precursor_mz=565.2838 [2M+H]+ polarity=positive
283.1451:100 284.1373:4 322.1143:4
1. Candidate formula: C17H18N2O2
2. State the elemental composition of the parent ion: C34H37N4O4+
3. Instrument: Bruker timsTOF Pro 2
4. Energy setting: 20 eV
5. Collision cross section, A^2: 290.6
